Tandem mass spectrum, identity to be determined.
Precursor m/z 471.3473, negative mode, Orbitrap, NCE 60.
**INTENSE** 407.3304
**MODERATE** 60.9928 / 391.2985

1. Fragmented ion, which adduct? [M-H]-
2. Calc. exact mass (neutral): 472.3553
3. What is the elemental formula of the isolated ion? C30H47O4-
4. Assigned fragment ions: 407.3304 C29H43O-
5. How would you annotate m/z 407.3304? C29H43O-
6. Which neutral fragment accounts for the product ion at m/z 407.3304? CH4O3
7. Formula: C30H48O4
8. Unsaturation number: 7
9. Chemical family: Triterpenoids
10. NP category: Terpenoids > Triterpenoids > Oleanane triterpenoids
11. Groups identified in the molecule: carboxylic acid, alcohol
12. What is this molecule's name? Echinocystic acid
13. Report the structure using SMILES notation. CC1(C)CCC2(C(=O)O)C(O)CC3(C)C(=CCC4C5(C)CCC(O)C(C)(C)C5CCC43C)C2C1
14. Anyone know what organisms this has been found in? Eclipta prostrata, Eclipta alba, Adenanthera pavonina, among others
